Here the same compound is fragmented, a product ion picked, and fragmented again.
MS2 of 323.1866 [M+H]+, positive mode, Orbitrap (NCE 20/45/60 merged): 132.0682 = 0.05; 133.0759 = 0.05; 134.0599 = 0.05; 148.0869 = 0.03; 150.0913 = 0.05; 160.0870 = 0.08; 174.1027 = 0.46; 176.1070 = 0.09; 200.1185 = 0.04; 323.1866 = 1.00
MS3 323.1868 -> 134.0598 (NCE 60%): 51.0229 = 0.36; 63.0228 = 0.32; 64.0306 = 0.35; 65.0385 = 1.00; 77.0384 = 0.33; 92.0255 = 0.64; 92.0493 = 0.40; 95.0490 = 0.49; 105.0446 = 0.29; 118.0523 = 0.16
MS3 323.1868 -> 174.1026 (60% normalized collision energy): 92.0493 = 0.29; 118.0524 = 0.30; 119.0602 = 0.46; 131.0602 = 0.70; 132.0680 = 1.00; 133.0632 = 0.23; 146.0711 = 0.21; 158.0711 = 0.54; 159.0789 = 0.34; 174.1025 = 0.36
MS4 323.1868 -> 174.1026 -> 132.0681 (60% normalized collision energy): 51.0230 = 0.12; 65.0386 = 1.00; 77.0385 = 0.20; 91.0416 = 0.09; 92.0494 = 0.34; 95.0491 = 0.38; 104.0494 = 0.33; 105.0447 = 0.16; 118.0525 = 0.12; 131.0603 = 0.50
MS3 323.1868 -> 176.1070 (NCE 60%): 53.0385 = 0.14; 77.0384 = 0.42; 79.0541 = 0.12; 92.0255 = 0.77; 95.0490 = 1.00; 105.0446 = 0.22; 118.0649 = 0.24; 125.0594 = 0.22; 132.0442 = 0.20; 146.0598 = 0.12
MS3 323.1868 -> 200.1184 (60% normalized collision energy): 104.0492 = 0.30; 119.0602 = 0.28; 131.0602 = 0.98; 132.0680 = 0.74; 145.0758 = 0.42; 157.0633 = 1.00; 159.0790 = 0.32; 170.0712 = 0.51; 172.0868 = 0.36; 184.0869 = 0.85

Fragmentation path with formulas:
C19H23N4O+ -(C11H15N3)-> C8H8NO+
C19H23N4O+ -(C9H11NO)-> C10H12N3+ -(C2H4N)-> C8H8N2+
C19H23N4O+ -(C8H9N3)-> C11H14NO+
C19H23N4O+ -(C7H9NO)-> C12H14N3+
{"formula": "C19H22N4O", "smiles": "COc1cccc(N2CCN(c3nc4ccccc4n3C)CC2)c1"}
